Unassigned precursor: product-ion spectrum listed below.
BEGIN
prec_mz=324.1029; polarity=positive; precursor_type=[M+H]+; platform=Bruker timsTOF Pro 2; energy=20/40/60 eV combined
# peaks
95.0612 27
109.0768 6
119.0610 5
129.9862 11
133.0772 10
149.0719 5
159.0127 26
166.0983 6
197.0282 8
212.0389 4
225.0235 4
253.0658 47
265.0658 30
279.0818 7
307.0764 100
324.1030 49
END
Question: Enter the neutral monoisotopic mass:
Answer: 323.0949
Question: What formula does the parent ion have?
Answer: C14H16ClFN5O+
Question: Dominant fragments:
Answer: 307.0764 C14H13ClFN4O+, 265.0658 C12H11ClFN4+, 253.0658 C11H11ClFN4+, 159.0127 C6H5ClFN2+, 129.9862 C5H2ClFN+
Question: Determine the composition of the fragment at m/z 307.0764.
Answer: C14H13ClFN4O+
Question: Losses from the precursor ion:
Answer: H3N (ammonia) to 307.0764
Question: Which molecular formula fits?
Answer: C14H15ClFN5O
Question: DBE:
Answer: 9
Question: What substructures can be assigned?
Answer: amide, aniline nitrogen, pyridine, pyrrolidine, pyrazole, aryl fluoride, aryl chloride
Question: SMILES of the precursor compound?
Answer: Cn1cc(C2CN(c3ncc(Cl)cc3F)CC2C(N)=O)cn1
Question: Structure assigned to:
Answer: (3R,4S)-1-(5-chloro-3-fluoropyridin-2-yl)-4-(1-methyl-1H-pyrazol-4-yl)pyrrolidine-3-carboxamide
